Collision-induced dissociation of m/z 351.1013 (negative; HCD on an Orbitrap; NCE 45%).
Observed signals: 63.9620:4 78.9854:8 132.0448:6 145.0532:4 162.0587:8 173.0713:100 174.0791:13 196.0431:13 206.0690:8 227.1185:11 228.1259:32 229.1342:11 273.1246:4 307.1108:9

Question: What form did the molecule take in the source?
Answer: [M-H]-
Question: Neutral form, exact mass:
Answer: 352.1093
Question: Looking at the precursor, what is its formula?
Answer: C16H19N2O5S-
Question: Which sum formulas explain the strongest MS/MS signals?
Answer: 307.1108 C15H19N2O3S-, 229.1342 C14H17N2O-, 227.1185 C14H15N2O-, 196.0431 C9H10NO2S-, 174.0791 C10H10N2O-, 173.0713 C10H9N2O-, 132.0448 C8H6NO-, 78.9854 CH3O2S-
Question: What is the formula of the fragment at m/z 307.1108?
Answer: C15H19N2O3S-
Question: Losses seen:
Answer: CO2 (carbon dioxide) to 307.1108
Question: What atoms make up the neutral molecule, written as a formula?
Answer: C16H20N2O5S
Question: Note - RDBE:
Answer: 8
Question: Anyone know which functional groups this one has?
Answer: carboxylic acid; amide; aniline nitrogen; sulfonamide; benzene ring; piperidine
Question: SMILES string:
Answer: CS(=O)(=O)N1CCc2cc(C(=O)N3CCCC(C(=O)O)C3)ccc21
